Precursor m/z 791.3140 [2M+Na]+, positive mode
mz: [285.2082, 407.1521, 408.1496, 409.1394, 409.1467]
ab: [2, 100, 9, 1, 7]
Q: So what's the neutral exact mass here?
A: 384.1620
Q: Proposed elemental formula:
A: C20H24N4O2S
Q: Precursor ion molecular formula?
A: C40H48N8NaO4S2+
Q: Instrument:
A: Bruker timsTOF Pro 2
Q: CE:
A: 20 eV
Q: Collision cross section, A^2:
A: 267.9
